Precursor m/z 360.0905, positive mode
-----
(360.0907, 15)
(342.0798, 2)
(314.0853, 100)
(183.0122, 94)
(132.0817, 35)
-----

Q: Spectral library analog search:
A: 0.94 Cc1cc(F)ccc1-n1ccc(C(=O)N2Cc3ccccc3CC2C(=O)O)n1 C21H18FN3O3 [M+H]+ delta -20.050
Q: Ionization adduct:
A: [M+H]+
Q: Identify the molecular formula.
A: C18H17NO5S
Q: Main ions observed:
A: 314.0853 C17H16NO3S+; 183.0122 C8H7O3S+; 132.0817 C9H10N+
Q: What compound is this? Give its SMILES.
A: CS(=O)(=O)c1cccc(C(=O)N2Cc3ccccc3CC2C(=O)O)c1
Q: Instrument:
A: Bruker timsTOF Pro 2
Q: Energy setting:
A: 20 eV
Q: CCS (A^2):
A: 183.0
